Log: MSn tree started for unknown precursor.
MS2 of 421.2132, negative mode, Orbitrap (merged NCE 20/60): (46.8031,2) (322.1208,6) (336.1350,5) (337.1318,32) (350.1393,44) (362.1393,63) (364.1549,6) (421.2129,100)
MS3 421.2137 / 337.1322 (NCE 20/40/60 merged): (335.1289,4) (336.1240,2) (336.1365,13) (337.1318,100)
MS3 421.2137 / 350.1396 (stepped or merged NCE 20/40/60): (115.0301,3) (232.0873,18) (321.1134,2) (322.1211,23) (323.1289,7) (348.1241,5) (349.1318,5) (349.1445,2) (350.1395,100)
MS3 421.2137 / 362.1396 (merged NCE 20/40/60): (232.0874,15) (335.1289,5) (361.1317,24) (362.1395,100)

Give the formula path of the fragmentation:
C26H25N6-, minus C5H10N gives C21H15N5-
C26H25N6-, minus C4H9N gives C22H16N5-
C26H25N6-, minus C3H9N gives C23H16N5-
{"adduct": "[M-H]-", "formula": "C26H26N6", "smiles": "Cc1ccc(-c2nc3ccc(-c4nc5ccc(N6CCN(C)CC6)cc5[nH]4)cc3[nH]2)cc1"}
